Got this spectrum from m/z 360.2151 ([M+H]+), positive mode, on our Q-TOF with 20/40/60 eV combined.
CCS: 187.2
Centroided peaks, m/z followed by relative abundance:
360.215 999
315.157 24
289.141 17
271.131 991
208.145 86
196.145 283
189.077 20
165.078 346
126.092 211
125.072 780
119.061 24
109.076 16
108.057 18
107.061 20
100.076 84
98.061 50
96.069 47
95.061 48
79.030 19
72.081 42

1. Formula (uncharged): C17H25N7O2
2. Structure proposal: CCN1CCOC(CNc2ccc(C(=O)NC)nn2)C1c1ccnn1C
3. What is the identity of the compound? 6-({[(2S,3S)-4-ethyl-3-(1-methyl-1H-pyrazol-5-yl)morpholin-2-yl]methyl}amino)-N-methylpyridazine-3-carboxamide
